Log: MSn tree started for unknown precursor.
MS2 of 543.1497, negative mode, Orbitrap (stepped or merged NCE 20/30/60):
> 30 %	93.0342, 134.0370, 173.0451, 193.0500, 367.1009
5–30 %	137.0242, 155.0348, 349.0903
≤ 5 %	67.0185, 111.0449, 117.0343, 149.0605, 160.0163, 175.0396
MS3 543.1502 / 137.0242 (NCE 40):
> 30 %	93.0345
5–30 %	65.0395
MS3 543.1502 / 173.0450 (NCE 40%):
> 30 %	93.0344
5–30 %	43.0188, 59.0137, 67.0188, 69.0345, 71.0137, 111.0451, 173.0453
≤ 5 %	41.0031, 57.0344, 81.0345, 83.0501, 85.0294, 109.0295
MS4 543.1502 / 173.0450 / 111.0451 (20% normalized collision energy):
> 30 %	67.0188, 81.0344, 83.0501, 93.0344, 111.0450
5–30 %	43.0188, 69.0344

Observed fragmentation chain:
C27H27O12-, minus C20H22O9 gives C7H5O3-
C27H27O12-, minus C20H18O7 gives C7H9O5-, minus CH2O3 gives C6H7O2-
1. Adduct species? [M-H]-
2. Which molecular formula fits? C27H28O12
3. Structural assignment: C(=O)(C=Cc1ccc(O)c(OC)c1)OC1CC(O)(C(=O)O)CC(O)C1OC(=O)C=Cc1ccc(O)c(OC)c1
4. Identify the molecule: 4,5-Diferuloylquinic acid
5. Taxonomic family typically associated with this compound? Asteraceae
